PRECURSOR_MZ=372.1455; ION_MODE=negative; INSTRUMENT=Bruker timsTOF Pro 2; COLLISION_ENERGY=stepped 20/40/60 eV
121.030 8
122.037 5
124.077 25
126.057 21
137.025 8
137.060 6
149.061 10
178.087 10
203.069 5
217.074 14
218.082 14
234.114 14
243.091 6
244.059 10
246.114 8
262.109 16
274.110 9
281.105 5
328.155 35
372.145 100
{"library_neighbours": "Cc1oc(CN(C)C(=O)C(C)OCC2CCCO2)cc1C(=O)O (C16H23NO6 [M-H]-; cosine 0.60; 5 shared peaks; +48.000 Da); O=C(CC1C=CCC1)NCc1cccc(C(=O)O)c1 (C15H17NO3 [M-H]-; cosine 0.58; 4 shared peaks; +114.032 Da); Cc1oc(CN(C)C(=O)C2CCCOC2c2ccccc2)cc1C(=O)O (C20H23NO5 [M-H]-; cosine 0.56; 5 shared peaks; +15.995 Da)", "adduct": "[M-H]-", "formula": "C20H23NO6", "neutral_losses": "CO2 (carbon dioxide) to 328.155", "rdbe": "10", "smiles": "CCOc1cccc2c1OCC(C(=O)N(C)Cc1cc(C(=O)O)c(C)o1)C2", "name": "5-{[1-(8-ethoxy-3,4-dihydro-2H-1-benzopyran-3-yl)-N-methylformamido]methyl}-2-methylfuran-3-carboxylic acid"}
